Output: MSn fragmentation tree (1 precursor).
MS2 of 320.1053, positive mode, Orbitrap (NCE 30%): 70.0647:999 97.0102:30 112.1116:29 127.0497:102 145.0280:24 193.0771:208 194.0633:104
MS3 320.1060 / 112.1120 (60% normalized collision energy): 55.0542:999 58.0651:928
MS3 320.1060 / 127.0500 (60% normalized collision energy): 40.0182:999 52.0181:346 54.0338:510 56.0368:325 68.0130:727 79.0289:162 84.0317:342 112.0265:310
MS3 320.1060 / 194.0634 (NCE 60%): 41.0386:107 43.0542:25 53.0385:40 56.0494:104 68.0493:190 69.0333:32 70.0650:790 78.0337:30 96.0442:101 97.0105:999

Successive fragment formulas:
C15H18N3O3S+, minus C10H11NOS gives C5H7N2O2+
C15H18N3O3S+, minus C5H6N2O2 gives C10H12NOS+
Adduct	[M+H]+
Formula	C15H17N3O3S
Smiles	COc1nccnc1OC1CCN(C(=O)Cc2ccsc2)C1
